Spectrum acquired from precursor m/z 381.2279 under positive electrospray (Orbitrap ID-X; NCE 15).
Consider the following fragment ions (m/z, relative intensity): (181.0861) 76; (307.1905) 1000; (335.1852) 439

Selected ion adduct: [M+H]+. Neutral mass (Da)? 380.2199. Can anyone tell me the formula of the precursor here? C21H33O6+. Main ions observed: 335.1852 C19H27O5+, 307.1905 C18H27O4+, 181.0861 C10H13O3+. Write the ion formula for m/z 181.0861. C10H13O3+. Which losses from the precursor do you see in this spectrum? C2H6O (ethanol) to 335.1852, C3H6O2 (C3H6O2 (methyl acetate or propionic acid)) to 307.1905. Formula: C21H32O6. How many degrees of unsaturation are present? 6. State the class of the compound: Organooxygen compounds / Carbonyl compounds. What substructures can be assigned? ester, ketone, methoxy, benzene ring. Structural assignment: C(CCC)CCCC(=O)c1cc(OC)c(OC)c(OC)c1CC(=O)OCC.
